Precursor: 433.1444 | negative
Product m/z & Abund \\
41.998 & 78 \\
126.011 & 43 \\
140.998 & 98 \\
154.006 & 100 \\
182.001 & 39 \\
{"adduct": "[M-H]-", "neutral_mass": "434.1521", "candidate_formulas": "C27H24F2OS (+0.2 ppm), C21H24ClFN4O3 (-1.0 ppm), C15H27F4N4O2PS (-2.7 ppm), C11H25Cl2F5N8 (+4.0 ppm), C12H31N6O5PS2 (-4.2 ppm); 108 CHNOPSFCl formulas within 5 ppm", "formula": "C21H24ClFN4O3", "diagnostic_ions": "41.998 = cyanate", "class": "Benzene and substituted derivatives / N-phenylureas", "smiles": "CC1CN(Cc2ccc(F)cc2)CCN1C(=O)COc1ccc(Cl)cc1NC(N)=O", "instrument": "Orbitrap ID-X", "collision_energy": "60% (normalized)"}
